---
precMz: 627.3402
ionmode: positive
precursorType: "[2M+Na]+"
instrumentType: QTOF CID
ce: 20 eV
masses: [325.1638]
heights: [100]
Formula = C16H22N4O2
Fragments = 325.1638 C16H22N4NaO2+
